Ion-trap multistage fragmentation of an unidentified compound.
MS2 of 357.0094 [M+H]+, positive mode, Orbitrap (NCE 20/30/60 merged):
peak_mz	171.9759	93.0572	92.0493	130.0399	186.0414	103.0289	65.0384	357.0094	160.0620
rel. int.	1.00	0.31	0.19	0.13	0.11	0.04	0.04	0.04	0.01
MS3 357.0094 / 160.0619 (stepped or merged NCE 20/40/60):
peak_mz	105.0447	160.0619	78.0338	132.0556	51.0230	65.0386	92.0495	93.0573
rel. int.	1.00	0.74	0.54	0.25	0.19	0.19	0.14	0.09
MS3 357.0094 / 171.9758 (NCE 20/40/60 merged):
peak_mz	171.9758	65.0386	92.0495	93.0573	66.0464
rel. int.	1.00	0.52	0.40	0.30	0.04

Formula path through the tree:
C14H10BrN6O+, minus C7H4BrNO gives C7H6N5+
C14H10BrN6O+, minus C8H3N5O gives C6H7BrN+
1. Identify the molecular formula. C14H9BrN6O
2. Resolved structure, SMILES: N#Cc1ccc(NC(=O)Nc2ccccc2Br)c2n[nH]nc12
